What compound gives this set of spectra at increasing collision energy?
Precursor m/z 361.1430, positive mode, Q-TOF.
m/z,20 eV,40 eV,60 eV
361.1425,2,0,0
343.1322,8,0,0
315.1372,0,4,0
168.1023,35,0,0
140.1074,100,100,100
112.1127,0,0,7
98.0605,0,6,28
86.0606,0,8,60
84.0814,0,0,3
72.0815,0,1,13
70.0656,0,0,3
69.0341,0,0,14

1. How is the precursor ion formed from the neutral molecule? [M+H]+
2. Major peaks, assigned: 168.1023 C9H14NO2+; 140.1074 C8H14NO+; 98.0605 C5H8NO+; 86.0606 C4H8NO+; 72.0815 C4H10N+; 69.0341 C4H5O+
3. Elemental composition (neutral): C18H21ClN4O2
4. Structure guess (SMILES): CC(C)C(C(=O)Nc1ccn(-c2ccccc2Cl)n1)N1CCCC1=O
